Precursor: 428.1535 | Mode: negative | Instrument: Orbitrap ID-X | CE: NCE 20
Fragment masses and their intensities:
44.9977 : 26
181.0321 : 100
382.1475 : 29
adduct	[M+HCOO]-
formula	C22H25NO3S
rdbe	11
smiles	Cc1cccc(C2(NC(=O)C3CCS(=O)(=O)c4ccccc43)CCCC2)c1
